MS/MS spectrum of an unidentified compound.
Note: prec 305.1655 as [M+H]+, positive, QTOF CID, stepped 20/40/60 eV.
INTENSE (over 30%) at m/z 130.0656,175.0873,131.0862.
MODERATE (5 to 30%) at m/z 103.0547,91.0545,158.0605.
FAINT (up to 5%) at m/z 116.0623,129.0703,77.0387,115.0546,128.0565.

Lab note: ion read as [M+H]+, so M = 305.1655 - 1.0073 = 304.1582 Da.
26 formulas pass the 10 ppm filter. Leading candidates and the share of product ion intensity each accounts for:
C17H21FN2O2 -1.6 ppm, 99%
C20H20N2O +2.2 ppm, 99%
C13H17FN8 +7.2 ppm, 81%
C17H24N2OS -8.9 ppm, 99%
Result: C20H20N2O (+2.2 ppm, RDBE 12). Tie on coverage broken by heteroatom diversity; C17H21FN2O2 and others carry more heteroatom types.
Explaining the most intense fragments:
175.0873 C10H11N2O+, loss of C10H10
158.0605 C10H8NO+, loss of C10H13N
131.0862 C10H11+, loss of C10H10N2O
130.0656 C9H8N+, loss of C11H13NO; indolylmethyl (quinolinium)
116.0623 C9H8+, loss of C11H13N2O
103.0547 C8H7+, loss of C12H14N2O
91.0545 C7H7+, loss of C13H14N2O
Portions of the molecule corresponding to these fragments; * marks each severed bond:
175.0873 *NC(=O)Cc1c[nH]c2ccccc12
158.0605 *C(=O)Cc1c[nH]c2ccccc12
131.0862 *C1(c2ccccc2)CCC1
130.0656 *Cc1c[nH]c2ccccc12
What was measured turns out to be C1CCC1(NC(=O)Cc1c[nH]c2ccccc12)c1ccccc1, i.e. C20H20N2O.
